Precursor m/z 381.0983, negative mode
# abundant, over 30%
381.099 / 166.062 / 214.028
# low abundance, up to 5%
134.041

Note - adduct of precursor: [M-H]-. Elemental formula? C17H14F4N4O2. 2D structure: O=C(NC(c1c[nH]c2cccc(F)c12)C(F)(F)F)c1cn2c(n1)COCC2. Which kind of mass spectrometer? Bruker timsTOF Pro 2. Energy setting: 20 eV. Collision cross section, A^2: 187.4.
